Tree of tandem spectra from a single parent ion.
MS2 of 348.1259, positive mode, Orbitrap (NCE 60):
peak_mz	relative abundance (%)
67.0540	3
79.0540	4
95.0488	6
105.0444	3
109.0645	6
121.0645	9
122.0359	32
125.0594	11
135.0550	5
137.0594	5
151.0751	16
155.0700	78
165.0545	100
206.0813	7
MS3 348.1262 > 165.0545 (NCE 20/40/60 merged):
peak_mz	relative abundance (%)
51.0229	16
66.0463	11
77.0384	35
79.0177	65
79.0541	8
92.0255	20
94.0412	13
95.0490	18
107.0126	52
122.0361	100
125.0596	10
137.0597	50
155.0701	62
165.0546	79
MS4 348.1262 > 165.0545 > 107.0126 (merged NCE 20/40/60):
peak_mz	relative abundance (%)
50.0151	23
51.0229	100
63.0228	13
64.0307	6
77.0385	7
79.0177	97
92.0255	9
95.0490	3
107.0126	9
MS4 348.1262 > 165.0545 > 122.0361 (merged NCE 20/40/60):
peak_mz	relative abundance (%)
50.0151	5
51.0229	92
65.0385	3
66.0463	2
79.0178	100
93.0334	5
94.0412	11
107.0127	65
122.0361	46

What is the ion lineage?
C18H22NO4S+ -(C9H13NOS)-> C9H9O3+ -(C3H6O)-> C6H3O2+
C18H22NO4S+ -(C9H13NOS)-> C9H9O3+ -(C2H3O)-> C7H6O2+
- What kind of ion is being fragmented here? [M+H]+
- Anyone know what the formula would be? C18H21NO4S
- Predicted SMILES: COc1cc(OC)cc(C(=O)N2CCC(Oc3ccsc3)CC2)c1
